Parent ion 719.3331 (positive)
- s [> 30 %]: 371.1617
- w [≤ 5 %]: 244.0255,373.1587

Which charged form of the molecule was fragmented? [2M+Na]+
Formula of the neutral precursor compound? C18H25ClN4O
MS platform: Bruker timsTOF Pro 2
CE: stepped 20/40/60 eV
CCS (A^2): 263.2
